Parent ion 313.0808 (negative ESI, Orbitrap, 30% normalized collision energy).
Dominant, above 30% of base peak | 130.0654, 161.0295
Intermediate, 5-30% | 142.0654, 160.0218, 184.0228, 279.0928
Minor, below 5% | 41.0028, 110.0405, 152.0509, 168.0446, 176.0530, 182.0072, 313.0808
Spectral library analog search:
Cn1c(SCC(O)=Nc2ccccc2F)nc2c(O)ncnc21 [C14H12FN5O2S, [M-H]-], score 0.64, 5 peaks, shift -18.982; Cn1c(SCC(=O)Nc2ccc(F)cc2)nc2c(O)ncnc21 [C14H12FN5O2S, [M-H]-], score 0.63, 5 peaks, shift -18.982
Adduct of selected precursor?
[M-H]-
Computed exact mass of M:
314.0889
Top-ranked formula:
C17H15FN2OS
State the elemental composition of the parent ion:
C17H14FN2OS-
Assign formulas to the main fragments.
161.0295 C9H7NS-, 160.0218 C9H6NS-, 130.0654 C9H8N-, 110.0405 C6H5FN-
Structure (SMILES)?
Cc1[nH]c2ccccc2c1SCC(=O)Nc1ccc(F)cc1
